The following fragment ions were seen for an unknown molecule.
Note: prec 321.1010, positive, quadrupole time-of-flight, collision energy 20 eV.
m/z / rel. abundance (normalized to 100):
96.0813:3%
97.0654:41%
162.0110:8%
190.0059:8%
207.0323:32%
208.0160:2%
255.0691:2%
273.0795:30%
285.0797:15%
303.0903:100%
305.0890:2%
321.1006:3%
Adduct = [M+H]+
Precursor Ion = C16H18ClN2O3+
Formula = C16H17ClN2O3
Smiles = O=C(NCC1(O)CCOCC1)c1ccc2ccc(Cl)cc2n1
